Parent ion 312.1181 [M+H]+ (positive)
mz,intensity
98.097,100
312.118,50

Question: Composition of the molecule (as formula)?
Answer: C14H18FN3O2S
Question: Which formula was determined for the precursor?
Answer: C14H19FN3O2S+
Question: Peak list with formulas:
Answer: 98.097 C6H12N+
Question: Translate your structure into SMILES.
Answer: CN(C1CCCNCC1)S(=O)(=O)c1cc(F)cc(C#N)c1
Question: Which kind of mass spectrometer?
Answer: Bruker timsTOF Pro 2
Question: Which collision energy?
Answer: 20 eV
Question: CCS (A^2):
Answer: 174.0
